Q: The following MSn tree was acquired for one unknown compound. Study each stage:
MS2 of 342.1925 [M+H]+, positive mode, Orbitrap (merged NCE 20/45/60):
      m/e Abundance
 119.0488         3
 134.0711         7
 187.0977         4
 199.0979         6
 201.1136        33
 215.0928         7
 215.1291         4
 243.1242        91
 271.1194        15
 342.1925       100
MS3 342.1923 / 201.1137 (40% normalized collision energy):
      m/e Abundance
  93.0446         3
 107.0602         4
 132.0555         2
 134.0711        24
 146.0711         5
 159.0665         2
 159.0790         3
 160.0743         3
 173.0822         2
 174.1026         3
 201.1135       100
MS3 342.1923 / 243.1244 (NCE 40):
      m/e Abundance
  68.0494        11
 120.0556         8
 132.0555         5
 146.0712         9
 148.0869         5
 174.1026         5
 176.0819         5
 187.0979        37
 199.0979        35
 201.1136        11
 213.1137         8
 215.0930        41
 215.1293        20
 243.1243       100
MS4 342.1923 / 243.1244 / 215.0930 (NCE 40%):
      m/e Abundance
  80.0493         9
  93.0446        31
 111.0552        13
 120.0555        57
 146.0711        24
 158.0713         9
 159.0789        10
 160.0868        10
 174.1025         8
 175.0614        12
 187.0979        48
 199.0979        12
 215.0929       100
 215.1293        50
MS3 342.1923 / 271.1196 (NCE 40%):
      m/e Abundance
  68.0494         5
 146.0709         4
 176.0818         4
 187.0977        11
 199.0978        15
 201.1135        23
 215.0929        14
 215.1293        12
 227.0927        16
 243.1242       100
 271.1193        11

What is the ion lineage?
C18H24N5O2+, minus C7H11NO2 gives C11H13N4+
C18H24N5O2+, minus C5H9NO gives C13H15N4O+, minus C2H4 gives C11H11N4O+
C18H24N5O2+, minus C4H9N gives C14H15N4O2+
Formula	C18H23N5O2
Smiles	O=C(C1CN(c2nccn3nc(C4CC4)cc23)CCO1)N1CCCC1
